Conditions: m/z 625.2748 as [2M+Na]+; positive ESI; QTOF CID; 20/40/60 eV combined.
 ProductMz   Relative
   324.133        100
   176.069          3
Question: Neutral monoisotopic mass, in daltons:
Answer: 301.1426
Question: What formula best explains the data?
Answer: C16H19N3O3
Question: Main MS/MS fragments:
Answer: 324.133 C16H19N3NaO3+
Question: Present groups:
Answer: lactam; methoxy; benzene ring
Question: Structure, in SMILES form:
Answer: c1cccc(-c2noc(C3CCCCN(C)C3=O)n2)c1OC
